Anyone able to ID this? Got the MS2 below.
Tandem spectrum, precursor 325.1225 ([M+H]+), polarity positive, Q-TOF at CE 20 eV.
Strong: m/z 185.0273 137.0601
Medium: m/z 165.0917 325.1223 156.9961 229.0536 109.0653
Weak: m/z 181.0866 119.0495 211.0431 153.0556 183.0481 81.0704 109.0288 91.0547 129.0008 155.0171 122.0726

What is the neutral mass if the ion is [M+H]+? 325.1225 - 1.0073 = 324.1152 Da.
Elemental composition C15H20N2O4S (+2.6 ppm, RDBE 7), picked from 60 formulas within 10 ppm.
Identify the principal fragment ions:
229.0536 C10H13O4S+, loss of C5H8N2
185.0273 C8H9O3S+, loss of C7H12N2O
165.0917 C10H13O2+, loss of C5H8N2O2S
137.0601 C8H9O2+, loss of C7H12N2O2S
119.0495 C8H7O+, loss of C7H14N2O3S
109.0653 C7H9O+, loss of C8H12N2O3S
Pieces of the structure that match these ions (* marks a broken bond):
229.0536 *S(=O)(=O)c1cc(OCC)ccc1OCC
165.0917 *c1cc(OCC)ccc1OCC
Spectrum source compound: Cc1cc(C)n(S(=O)(=O)c2cc(OCC)ccc2OCC)n1, C15H20N2O4S.
